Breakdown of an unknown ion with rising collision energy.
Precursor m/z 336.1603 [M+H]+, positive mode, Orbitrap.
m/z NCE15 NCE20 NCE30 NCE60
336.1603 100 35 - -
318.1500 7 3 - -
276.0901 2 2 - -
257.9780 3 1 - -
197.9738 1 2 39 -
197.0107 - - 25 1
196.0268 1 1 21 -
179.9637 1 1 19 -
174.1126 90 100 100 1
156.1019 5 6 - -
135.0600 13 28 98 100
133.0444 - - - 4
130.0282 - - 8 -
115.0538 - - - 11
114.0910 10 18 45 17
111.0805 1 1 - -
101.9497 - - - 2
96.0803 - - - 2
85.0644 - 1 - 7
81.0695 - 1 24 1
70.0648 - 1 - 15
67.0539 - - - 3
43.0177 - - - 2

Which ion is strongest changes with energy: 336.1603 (C18H23FNO4+) at the low end, 135.0600 (C9H8F+) at the high end.
Q: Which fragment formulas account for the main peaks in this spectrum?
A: 174.1126 C8H16NO3+, 135.0600 C9H8F+, 115.0538 C9H7+, 114.0910 C6H12NO+, 70.0648 C4H8N+
Q: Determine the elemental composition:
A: C18H22FNO4
Q: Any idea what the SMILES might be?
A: O=C(O)CCN(CC1CCCO1)C(=O)C1CCc2cc(F)ccc21
